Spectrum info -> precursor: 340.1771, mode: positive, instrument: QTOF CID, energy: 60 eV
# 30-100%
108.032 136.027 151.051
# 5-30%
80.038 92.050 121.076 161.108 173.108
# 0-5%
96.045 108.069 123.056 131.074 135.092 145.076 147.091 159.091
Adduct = [M+H]+
Formula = C18H21N5O2
Smiles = COc1cncc(NC(=O)N2Cc3cccnc3N3CCCC3C2)c1
